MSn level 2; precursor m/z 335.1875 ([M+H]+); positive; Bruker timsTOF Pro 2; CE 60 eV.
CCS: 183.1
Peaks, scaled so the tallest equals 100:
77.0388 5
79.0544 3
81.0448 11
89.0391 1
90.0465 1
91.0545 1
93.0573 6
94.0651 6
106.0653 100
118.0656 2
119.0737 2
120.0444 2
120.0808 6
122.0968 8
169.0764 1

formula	C20H22N4O
smiles	CCN(C(=O)Cc1ccc(NCc2ncc[nH]2)cc1)c1ccccc1
name	N-ethyl-2-(4-{[(1H-imidazol-2-yl)methyl]amino}phenyl)-N-phenylacetamide
